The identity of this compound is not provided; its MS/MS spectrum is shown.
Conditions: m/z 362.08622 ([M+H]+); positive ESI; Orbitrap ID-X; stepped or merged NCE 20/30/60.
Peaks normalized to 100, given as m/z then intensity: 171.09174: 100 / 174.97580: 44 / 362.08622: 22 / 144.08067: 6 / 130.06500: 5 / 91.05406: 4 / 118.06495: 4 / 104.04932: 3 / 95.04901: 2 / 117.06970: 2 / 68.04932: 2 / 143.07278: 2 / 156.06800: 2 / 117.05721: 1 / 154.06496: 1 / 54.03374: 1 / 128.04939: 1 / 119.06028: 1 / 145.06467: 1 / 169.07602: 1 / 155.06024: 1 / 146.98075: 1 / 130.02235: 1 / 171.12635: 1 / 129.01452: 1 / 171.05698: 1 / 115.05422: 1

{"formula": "C18H14ClF2N3O", "smiles": "c1(F)cc(C(=O)NCCc2ccn(-c3ccccc3)n2)c(Cl)cc1F"}
